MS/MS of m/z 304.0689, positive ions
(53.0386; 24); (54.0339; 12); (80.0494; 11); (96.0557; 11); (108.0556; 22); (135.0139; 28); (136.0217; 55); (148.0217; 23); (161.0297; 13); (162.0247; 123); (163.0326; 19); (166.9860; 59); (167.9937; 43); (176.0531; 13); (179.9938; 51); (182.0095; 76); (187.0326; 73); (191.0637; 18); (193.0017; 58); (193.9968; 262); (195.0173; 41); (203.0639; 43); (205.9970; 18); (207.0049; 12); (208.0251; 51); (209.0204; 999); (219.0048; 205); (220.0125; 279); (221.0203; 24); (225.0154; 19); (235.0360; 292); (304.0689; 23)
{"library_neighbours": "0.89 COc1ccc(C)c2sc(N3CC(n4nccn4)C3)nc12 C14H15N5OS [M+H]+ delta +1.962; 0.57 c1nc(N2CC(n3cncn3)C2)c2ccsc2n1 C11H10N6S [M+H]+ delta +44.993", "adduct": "[M+H]+", "candidate_formulas": "C13H5N9O (-0.3 ppm), C13H13N5S2 (+1.3 ppm), C8H17NO9S (-2.6 ppm), C8H14FNO10 (+4.8 ppm), C10H11F2N5O2S (+4.9 ppm); 29 CHNOPSFCl formulas within 5 ppm", "formula": "C13H13N5S2", "fragments": "235.0360 C11H11N2S2+, 220.0125 C10H8N2S2+, 209.0204 C9H9N2S2+", "groups": "thioether; benzene ring; thiazole", "smiles": "CSc1cccc2sc(N3CC(n4nccn4)C3)nc12", "instrument": "Orbitrap ID-X", "collision_energy": "NCE 45%"}
